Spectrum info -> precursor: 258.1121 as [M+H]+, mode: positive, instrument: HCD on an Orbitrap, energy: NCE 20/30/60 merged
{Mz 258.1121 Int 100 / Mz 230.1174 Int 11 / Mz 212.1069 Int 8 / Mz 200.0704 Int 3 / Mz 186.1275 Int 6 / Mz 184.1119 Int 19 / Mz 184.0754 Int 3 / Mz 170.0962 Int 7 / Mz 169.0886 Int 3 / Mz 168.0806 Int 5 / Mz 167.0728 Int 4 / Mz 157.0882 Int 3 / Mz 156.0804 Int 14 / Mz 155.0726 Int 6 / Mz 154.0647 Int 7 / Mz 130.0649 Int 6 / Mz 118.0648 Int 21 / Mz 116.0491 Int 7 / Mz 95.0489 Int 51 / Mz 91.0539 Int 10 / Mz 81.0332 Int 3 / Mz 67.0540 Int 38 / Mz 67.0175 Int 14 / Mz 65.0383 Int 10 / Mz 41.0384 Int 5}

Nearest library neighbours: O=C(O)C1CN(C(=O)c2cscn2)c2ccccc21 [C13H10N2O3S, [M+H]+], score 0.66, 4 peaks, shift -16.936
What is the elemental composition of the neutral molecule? C15H15NO3
Elemental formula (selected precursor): C15H16NO3+
Fragmentation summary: 230.1174 C14H16NO2+, 184.1119 C13H14N+, 156.0804 C11H10N+, 118.0648 C8H8N+, 95.0489 C6H7O+, 67.0540 C5H7+, 67.0175 C4H3O+, 65.0383 C5H5+
Characteristic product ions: 91.0539 = benzyl/tropylium
Annotation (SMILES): O=C(O)C1CN(C(=O)C2CC23CC3)c2ccccc21
Identity: 1-{spiro[2.2]pentane-1-carbonyl}-2,3-dihydro-1H-indole-3-carboxylic acid
